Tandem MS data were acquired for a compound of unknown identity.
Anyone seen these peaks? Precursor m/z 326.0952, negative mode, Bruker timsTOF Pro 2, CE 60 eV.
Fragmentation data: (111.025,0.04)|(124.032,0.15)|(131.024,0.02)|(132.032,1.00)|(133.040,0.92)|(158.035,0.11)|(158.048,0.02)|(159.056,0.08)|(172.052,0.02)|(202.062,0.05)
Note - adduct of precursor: [M-H]-. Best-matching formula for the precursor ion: C17H13FN3O3-. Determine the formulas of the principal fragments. 202.062 C10H8N3O2-, 158.035 C8H4N3O-, 133.040 C7H5N2O-, 132.032 C7H4N2O-, 111.025 C6H4FO-. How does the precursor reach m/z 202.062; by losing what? C7H5FO. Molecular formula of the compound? C17H14FN3O3. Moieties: amide, benzene ring, imidazole, aryl fluoride. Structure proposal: C1COc2cccc(F)c2CN1C(=O)c1ccc2[nH]c(=O)[nH]c2c1.
